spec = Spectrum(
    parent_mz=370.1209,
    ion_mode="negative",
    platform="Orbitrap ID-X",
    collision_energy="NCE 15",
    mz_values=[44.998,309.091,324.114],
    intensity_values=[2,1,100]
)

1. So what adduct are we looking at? [M+HCOO]-
2. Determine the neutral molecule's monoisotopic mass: 325.1227
3. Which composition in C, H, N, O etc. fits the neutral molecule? C18H16FN3O2
4. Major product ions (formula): 324.114 C18H15FN3O2-
5. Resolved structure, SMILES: COc1cc2c(cc1OC)-c1[nH]nc(Nc3cccc(F)c3)c1C2
